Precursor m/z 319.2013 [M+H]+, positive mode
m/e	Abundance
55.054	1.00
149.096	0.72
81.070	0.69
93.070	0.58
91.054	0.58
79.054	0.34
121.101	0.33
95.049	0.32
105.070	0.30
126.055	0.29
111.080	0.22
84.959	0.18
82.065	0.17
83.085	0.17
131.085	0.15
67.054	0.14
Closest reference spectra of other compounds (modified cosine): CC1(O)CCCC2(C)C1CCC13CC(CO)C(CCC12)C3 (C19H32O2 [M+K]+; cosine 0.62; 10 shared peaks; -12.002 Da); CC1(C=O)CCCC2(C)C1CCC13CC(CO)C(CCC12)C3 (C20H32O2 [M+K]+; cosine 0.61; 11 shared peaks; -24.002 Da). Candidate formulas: C16H28F2N2S (-0.3 ppm), C18H26N2O3 (-1.0 ppm), C13H27ClN6O (+1.7 ppm), C11H23FN8O2 (+3.8 ppm); 10 CHNOPSFCl formulas within 5 ppm. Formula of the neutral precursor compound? C18H26N2O3. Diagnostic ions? 91.054 = benzyl/tropylium. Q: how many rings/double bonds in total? 7. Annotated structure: Cc1cc(CCNC(=O)N2CCC3(CCOC3)C2)cc(C)c1O. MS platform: Orbitrap ID-X. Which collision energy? 60% (normalized).
